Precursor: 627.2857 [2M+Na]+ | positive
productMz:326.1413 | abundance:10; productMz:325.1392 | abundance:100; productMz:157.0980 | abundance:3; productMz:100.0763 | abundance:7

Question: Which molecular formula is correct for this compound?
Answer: C14H18N6O2
Question: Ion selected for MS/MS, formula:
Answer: C28H36N12NaO4+
Question: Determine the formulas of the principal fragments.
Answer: 325.1392 C14H18N6NaO2+, 100.0763 C5H10NO+
Question: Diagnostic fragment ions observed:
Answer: 100.0763 = methylene-morpholinium
Question: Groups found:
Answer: amide; tertiary amine; benzene ring; morpholine
Question: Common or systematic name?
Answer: (2R,3S)-2-methyl-4-[(1-phenyl-1H-1,2,3,4-tetrazol-5-yl)methyl]morpholine-3-carboxamide
Question: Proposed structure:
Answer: CC1OCCN(Cc2nnnn2-c2ccccc2)C1C(N)=O
Question: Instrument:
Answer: Bruker timsTOF Pro 2
Question: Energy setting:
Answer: stepped 20/40/60 eV
Question: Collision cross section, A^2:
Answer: 241.7
